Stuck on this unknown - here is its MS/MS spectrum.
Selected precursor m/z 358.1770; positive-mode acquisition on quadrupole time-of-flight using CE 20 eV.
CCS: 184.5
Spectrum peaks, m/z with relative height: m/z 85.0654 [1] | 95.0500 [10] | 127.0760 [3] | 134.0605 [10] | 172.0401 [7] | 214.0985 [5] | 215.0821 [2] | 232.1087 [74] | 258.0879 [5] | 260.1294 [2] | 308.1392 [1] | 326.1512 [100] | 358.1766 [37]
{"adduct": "[M+H]+", "formula": "C19H23N3O4", "groups": "amide; lactam; methoxy; benzene ring; piperazine", "smiles": "COC1(CC(=O)N2CCNC(=O)C2Cc2nc3ccccc3o2)CCC1"}
